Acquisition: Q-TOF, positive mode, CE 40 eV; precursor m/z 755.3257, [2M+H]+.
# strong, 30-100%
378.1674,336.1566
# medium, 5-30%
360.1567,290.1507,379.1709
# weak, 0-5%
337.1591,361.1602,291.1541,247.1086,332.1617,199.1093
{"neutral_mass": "377.1587", "formula": "C18H23N3O6", "fragments": "378.1674 C18H24N3O6+; 360.1567 C18H22N3O5+; 336.1566 C16H22N3O5+; 290.1507 C15H20N3O3+", "smiles": "CNC(=O)c1cccc(C(=O)N2CCOC(CN(CC(=O)O)C(C)=O)C2)c1", "name": "2-[N-({4-[3-(methylcarbamoyl)benzoyl]morpholin-2-yl}methyl)acetamido]acetic acid"}
